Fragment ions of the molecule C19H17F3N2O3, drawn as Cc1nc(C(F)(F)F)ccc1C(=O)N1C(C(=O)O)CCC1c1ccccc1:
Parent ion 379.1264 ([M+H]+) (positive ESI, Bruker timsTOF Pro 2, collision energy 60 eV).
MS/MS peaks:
m/e & height (%) \\
91.0544 & 12 \\
115.0358 & 15 \\
129.0701 & 23 \\
140.0311 & 68 \\
142.0467 & 35 \\
144.0812 & 15 \\
160.0374 & 100 \\
161.0449 & 59 \\
168.0261 & 46 \\
170.0417 & 40 \\
188.0321 & 44 \\
190.0476 & 36 \\
